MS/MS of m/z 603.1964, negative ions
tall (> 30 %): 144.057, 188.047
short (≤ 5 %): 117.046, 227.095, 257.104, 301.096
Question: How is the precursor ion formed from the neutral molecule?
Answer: [2M-H]-
Question: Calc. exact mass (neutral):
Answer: 302.1015
Question: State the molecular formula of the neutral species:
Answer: C14H14N4O4
Question: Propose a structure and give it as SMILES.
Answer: O=C(O)C1COCCN1C(=O)c1ccc(-n2cncn2)cc1
Question: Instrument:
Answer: Bruker timsTOF Pro 2
Question: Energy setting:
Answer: 60 eV
Question: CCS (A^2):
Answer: 231.6
